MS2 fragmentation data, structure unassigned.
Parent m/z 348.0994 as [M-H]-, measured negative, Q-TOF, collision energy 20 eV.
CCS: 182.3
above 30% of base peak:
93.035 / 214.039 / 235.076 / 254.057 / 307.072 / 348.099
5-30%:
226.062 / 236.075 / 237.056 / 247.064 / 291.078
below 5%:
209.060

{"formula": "C19H15N3O4", "groups": "amide, benzene ring, furan", "smiles": "Cc1nonc1NC(=O)c1oc2ccccc2c1COc1ccccc1"}
